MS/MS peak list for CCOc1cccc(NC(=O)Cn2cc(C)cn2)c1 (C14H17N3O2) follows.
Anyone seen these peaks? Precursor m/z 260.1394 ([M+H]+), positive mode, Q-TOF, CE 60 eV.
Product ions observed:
m/z	int
95.0610	100.0
77.0394	25.8
122.0607	22.4
68.0501	13.3
94.0659	12.5
94.0419	8.9
93.0576	6.0
65.0392	3.8
